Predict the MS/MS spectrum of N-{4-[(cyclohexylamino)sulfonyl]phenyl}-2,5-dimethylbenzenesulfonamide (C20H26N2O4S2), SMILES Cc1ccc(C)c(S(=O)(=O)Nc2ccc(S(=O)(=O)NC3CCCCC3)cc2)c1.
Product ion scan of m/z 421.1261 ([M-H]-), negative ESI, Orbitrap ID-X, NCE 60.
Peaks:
63.9619 5
92.0499 4
96.0085 4
121.0652 4
122.0241 73
151.0215 2
162.0586 4
167.0164 42
169.0321 15
196.1123 14
211.0994 5
252.0928 4
253.1007 3
259.0663 100
260.0741 28
262.0533 3
275.0614 5
421.1257 9
